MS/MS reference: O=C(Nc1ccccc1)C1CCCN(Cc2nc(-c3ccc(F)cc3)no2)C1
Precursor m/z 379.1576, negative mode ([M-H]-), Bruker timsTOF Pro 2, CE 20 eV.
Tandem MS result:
up to 5%: [216.1323; 188.1285]
5 to 30%: [92.0506 [C6H6N-]]
over 30%: [215.1196; 203.1189 [C12H15N2O-]; 379.1564 [C21H20FN4O2-]]
CCS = 200.9
